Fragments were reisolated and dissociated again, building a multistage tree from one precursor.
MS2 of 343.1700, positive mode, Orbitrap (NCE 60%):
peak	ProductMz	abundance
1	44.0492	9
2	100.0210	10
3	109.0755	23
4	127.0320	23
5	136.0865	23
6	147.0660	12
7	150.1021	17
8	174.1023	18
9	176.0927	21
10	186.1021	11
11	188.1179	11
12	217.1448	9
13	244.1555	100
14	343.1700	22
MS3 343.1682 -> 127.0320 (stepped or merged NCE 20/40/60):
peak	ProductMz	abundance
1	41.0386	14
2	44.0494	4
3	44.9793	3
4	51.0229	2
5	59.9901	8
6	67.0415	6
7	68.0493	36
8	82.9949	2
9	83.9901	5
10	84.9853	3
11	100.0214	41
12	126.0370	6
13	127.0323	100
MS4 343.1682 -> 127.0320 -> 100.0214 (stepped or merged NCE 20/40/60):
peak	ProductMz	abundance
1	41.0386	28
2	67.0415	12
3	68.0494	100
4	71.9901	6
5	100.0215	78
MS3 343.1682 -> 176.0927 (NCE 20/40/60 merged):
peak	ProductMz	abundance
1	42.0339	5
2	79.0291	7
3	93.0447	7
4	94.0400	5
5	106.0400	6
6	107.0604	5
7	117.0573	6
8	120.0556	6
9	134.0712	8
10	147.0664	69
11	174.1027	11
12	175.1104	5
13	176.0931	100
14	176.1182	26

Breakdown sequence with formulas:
C17H23N6S+ -(C12H16N4)-> C5H7N2S+ -(CHN)-> C4H6NS+
1. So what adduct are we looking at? [M+H]+
2. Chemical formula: C17H22N6S
3. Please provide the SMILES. Cc1ncnc(N2CC3CN(c4nc(C5CC5)ns4)CC3C2)c1C
